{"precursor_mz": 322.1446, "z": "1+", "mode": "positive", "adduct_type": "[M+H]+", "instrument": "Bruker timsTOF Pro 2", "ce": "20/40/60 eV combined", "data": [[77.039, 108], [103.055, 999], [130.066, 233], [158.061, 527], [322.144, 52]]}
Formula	C20H19NO3
Smiles	O1CCC(c2ccc(OCc3coc(-c4ccccc4)n3)cc2)C1
